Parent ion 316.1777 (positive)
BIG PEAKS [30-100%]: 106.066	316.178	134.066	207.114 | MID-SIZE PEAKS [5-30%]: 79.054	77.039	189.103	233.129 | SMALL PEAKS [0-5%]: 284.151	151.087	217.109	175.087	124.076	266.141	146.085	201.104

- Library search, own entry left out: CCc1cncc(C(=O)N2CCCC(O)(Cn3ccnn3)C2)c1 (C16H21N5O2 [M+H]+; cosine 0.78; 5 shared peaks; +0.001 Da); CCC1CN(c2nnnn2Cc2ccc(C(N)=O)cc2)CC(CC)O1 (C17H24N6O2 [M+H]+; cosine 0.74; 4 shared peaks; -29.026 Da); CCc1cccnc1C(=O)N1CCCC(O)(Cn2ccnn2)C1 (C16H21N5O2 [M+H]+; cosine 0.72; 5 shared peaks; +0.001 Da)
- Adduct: [M+H]+
- What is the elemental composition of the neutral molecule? C16H21N5O2
- Product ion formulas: 233.129 C13H17N2O2+; 207.114 C11H15N2O2+; 189.103 C11H13N2O+; 106.066 C7H8N+; 77.039 C6H5+
- Proposed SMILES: COC1CC(c2nc(C)n[nH]2)N(C(=O)c2cc(C)c(C)cn2)C1
- Which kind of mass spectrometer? Bruker timsTOF Pro 2
- Collision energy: stepped 20/40/60 eV
- Collision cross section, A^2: 175.8
